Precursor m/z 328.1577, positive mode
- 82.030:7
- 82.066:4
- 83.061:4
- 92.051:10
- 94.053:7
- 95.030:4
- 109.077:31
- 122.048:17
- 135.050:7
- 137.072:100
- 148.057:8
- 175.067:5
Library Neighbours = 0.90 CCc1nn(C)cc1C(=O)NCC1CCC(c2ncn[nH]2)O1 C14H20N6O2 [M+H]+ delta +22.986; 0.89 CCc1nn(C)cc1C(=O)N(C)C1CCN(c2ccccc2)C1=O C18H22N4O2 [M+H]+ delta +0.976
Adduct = [M+H]+
Candidate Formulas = C14H27F2NOS2 (+0.6 ppm), C17H18FN5O (+2.7 ppm), C17H21N5S (-4.1 ppm), C14H24F3NO2S (+7.5 ppm); 35 CHNOPSFCl formulas within 10 ppm
Formula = C17H18FN5O
Smiles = CCc1nn(C)cc1C(=O)NCc1ccn(-c2ccc(F)cc2)n1
Instrument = Bruker timsTOF Pro 2
Collision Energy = 60 eV
Ccs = 181.2
